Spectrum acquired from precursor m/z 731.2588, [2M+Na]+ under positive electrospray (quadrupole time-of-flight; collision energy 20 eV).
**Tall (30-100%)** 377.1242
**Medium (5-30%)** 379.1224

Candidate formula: C17H23ClN2O4.
